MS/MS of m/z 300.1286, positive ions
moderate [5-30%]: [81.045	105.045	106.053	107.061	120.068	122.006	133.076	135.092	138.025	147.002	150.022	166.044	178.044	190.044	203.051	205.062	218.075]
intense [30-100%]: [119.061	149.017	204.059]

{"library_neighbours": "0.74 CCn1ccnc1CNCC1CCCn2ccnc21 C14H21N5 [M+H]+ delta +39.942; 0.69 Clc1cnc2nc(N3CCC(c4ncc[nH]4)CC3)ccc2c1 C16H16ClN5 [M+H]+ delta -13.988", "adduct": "[M+H]+", "formula": "C15H17N5S", "fragments": "204.059 C10H10N3S+, 149.017 C7H5N2S+, 119.061 C7H7N2+, 107.061 C6H7N2+, 81.045 C4H5N2+", "name": "2-(1H-imidazol-2-yl)-1-{5-methylthieno[2,3-d]pyrimidin-4-yl}piperidine", "smiles": "Cc1csc2ncnc(N3CCCCC3c3ncc[nH]3)c12", "instrument": "Bruker timsTOF Pro 2", "collision_energy": "60 eV"}
